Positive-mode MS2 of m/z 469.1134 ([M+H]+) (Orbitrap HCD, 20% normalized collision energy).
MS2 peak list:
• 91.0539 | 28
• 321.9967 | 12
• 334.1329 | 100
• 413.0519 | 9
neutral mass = 468.1060
formula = C21H26BrFN2O4
fragments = 413.0519 C17H19BrFN2O4+; 334.1329 C17H19FN2O4+; 321.9967 C10H12BrFN2O4+; 91.0539 C7H7+
neutral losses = C4H8 (butene) to 413.0519
smiles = CC(C)(C)OC(=O)Nc1cc(Br)c(NCC(O)COCc2ccccc2)cc1F
